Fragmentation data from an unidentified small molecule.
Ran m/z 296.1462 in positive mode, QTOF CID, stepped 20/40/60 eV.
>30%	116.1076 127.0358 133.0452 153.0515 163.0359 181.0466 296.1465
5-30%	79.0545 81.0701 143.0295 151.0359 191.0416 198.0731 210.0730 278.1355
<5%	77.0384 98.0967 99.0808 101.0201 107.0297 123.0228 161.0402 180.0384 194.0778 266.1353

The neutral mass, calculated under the [M+H]+ assumption, is 296.1462 - 1.0073 = 295.1389 Da.
Mass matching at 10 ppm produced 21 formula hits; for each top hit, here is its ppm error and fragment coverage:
C11H25N3O2S2 +0.4 ppm, 56%
C16H19F2NO2 +1.8 ppm, 95%
C19H18FNO +5.7 ppm, 31%
C9H16F3N7O +7.0 ppm, 72%
C16H19F2NO2 was retained as the molecular formula: +1.8 ppm, RDBE 7, best fragment agreement.
Which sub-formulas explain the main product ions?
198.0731 C10H10F2NO+, loss of C6H10O
181.0466 C10H7F2O+, loss of C6H13NO
163.0359 C10H5F2+, loss of C6H15NO2
153.0515 C9H7F2+, loss of C7H13NO2
151.0359 C9H5F2+, loss of C7H15NO2
133.0452 C9H6F+, loss of C7H14FNO2
127.0358 C7H5F2+, loss of C9H15NO2
116.1076 C6H14NO+, loss of C10H6F2O
81.0701 C6H9+, loss of C10H11F2NO2
Top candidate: 2-(2,4-difluorophenyl)-N-[2-(oxolan-2-yl)ethyl]cyclopropane-1-carboxamide, C16H19F2NO2, SMILES O=C(NCCC1CCCO1)C1CC1c1ccc(F)cc1F
